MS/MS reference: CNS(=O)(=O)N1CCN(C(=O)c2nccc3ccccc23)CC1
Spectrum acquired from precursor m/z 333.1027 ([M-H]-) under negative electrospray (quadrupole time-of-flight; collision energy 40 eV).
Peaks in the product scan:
81.0449 5 C4H5N2-
93.9973 18 CH4NO2S-
111.0554 6 C5H7N2O-
128.0510 100 C9H6N-
135.0215 8
142.0666 6
197.0735 22 C12H9N2O-
240.1139 13 C14H14N3O-
241.1228 6 C14H15N3O-
CCS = 182.5
